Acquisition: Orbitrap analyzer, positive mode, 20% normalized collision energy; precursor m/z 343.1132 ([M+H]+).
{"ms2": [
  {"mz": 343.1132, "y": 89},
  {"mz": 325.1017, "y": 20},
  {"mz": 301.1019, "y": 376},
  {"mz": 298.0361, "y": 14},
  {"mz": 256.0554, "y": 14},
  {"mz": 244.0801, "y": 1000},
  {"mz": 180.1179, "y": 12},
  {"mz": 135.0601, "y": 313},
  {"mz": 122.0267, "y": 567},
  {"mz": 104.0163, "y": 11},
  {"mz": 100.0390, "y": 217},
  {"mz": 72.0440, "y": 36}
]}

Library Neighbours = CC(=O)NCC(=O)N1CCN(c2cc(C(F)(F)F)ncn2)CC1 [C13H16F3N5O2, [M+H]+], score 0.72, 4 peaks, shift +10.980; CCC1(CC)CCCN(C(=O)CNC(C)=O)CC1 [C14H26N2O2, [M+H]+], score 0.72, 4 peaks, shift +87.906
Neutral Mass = 342.1050
Candidate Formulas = C15H25ClF2S2 (+1.5 ppm), C15H19FN2O4S (+2.8 ppm), C18H16ClFN4 (+3.4 ppm), C18H15F5O (+4.7 ppm); 42 CHNOPSFCl formulas within 5 ppm
Formula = C15H19FN2O4S
Rdbe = 7
Smiles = CC(=O)NCC(=O)N1CCC(c2ccccc2F)S(=O)(=O)CC1
